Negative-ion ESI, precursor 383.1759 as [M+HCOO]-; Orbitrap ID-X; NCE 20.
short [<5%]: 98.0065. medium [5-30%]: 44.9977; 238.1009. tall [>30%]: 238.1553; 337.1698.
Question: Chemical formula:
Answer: C16H26N4O2S
Question: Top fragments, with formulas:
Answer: 337.1698 C16H25N4O2S-; 238.1553 C12H20N3O2-; 238.1009 C11H16N3OS-
Question: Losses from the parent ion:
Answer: CH2O2 (formic acid from the adduct) to 337.1698
Question: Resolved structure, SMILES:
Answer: CC(C)(C)NC(=O)N1CCC(CNC(=O)Nc2cccs2)CC1
